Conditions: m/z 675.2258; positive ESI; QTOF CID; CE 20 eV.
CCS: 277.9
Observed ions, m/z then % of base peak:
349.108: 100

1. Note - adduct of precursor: [2M+Na]+
2. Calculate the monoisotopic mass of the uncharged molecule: 326.1179
3. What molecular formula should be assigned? C17H15FN4O2
4. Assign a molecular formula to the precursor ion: C34H30F2N8NaO4+
